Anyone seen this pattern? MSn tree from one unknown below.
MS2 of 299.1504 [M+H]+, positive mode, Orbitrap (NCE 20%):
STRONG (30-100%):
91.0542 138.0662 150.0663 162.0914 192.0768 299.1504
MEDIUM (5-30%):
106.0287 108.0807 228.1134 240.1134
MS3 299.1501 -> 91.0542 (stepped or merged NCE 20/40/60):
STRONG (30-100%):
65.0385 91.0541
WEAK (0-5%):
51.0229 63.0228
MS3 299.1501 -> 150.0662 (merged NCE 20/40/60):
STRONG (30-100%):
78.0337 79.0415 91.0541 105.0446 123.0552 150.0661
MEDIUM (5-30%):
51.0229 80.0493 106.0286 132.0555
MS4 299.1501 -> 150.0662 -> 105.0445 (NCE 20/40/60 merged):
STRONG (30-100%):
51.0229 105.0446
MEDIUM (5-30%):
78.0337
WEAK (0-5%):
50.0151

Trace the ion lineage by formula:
C16H19N4O2+ -(C9H12N4O2)-> C7H7+
C16H19N4O2+ -(C9H11NO)-> C7H8N3O+ -(CH3NO)-> C6H5N2+
{"formula": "C16H18N4O2", "class": "Pyridines and derivatives / Pyridinecarboxylic acids and derivatives", "smiles": "N(Cc1ccccc1)C(=O)CCNNC(=O)c1ccncc1", "name": "Nialamide"}
